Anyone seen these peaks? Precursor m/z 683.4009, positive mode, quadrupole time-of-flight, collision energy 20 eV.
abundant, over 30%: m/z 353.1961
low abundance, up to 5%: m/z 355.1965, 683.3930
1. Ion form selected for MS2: [2M+Na]+
2. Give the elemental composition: C18H26N4O2
